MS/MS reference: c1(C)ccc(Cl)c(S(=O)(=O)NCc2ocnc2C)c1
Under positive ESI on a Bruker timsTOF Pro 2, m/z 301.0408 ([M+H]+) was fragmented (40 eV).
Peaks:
strong (>30%): 83.0612 [C4H7N2+] 96.0452 [C5H6NO+] 125.0158 [C7H6Cl+]
medium (5-30%): 97.0533 [C5H7NO+] 109.0100 [C6H5S+] 111.0551 [C5H7N2O+] 157.0905 188.9783 [C7H6ClO2S+]
